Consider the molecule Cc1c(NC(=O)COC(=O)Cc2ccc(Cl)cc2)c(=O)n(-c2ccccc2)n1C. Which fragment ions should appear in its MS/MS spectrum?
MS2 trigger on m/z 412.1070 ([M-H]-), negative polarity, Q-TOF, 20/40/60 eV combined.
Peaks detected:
92.0521,44  109.0419,52  111.0557,84(C5H7N2O-)  158.0730,45(C9H8N3-)  208.9997,80(C10H6ClO3-)  214.0624,297(C11H8N3O2-)  230.0927,673(C12H12N3O2-)  230.0971,121  260.1033,1000(C13H14N3O3-)
Ion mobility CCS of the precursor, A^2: 202.1
